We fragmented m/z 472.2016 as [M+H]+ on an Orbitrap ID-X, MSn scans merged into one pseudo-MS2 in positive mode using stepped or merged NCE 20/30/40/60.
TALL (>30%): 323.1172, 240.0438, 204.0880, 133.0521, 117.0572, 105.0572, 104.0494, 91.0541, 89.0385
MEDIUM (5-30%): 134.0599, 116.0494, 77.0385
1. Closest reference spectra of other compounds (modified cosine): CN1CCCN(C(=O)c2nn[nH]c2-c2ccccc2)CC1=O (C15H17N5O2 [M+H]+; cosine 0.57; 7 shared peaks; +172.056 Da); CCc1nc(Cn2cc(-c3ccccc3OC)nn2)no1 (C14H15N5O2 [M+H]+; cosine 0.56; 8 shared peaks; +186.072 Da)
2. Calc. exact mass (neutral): 471.1940
3. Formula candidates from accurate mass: C14H31FN9O4PS (+0.4 ppm), C23H29N5O4S (+0.6 ppm), C15H33N7O6S2 (+2.0 ppm); 108 CHNOPSFCl formulas within 5 ppm
4. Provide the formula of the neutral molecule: C23H29N5O4S
5. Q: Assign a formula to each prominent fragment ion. 323.1172 C14H19N4O3S+, 105.0572 C7H7N+, 89.0385 C7H5+
6. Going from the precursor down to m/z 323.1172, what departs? C9H11NO
7. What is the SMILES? CCc1ccccc1NC(=O)C1CCCCN1S(=O)(=O)c1ccc2c(c1)nnn2CCOC
